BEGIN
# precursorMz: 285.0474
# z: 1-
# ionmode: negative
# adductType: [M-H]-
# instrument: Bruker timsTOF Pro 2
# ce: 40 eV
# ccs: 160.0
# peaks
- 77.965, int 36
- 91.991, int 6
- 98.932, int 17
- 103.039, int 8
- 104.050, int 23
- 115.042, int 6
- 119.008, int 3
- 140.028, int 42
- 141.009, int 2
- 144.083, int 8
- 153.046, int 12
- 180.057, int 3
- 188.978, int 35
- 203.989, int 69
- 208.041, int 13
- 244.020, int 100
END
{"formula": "C12H15ClN2O2S", "rdbe": "6", "groups": "nitrile; sulfonamide; benzene ring; aryl chloride", "smiles": "CCC(CC#N)NS(=O)(=O)c1cc(C)ccc1Cl"}
